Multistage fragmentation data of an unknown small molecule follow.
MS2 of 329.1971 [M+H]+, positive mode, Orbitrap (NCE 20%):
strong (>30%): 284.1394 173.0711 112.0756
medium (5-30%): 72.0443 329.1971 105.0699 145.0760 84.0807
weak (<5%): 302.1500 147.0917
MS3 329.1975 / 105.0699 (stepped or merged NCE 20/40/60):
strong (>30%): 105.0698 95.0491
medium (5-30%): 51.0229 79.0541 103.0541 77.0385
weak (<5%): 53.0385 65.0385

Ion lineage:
C18H25N4O2+, minus C10H16N4O2 gives C8H9+
{"formula": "C18H24N4O2", "smiles": "Cc1ccccc1Cc1noc(C2CCN(C(=O)N(C)C)CC2)n1"}
